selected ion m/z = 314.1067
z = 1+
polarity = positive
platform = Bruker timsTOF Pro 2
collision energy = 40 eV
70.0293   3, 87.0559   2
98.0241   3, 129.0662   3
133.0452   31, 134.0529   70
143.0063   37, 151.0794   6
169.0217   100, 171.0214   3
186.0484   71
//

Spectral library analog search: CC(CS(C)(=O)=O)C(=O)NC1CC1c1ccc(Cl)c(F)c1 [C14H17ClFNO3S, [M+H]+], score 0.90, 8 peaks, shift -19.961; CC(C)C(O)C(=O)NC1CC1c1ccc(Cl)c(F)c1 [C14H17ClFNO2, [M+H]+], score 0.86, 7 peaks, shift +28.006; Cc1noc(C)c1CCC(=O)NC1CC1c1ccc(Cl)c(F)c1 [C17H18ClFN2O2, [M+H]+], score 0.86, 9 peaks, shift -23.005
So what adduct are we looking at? [M+H]+
Formula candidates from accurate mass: C14H17ClFN3O2 (+0.3 ppm), C11H20FNO6S (-0.4 ppm), C12H13F6N3 (-6.2 ppm); 43 CHNOPSFCl formulas within 10 ppm
What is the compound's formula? C14H17ClFN3O2
Main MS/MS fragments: 186.0484 C9H10ClFN+, 169.0217 C9H7ClF+, 151.0794 C9H10FN+, 143.0063 C7H5ClF+, 134.0529 C9H7F+, 133.0452 C9H6F+, 129.0662 C5H9N2O2+, 98.0241 C4H4NO2+
Which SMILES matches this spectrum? CNC(=O)NCCC(=O)NC1CC1c1ccc(Cl)c(F)c1
